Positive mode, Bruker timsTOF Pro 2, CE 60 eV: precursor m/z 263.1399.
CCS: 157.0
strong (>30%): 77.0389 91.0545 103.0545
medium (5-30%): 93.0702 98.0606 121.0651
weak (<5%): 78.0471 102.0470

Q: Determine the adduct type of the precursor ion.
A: [M+H]+
Q: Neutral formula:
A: C14H18N2O3
Q: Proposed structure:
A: CN1CC(C(=O)NCCc2ccccc2O)CC1=O
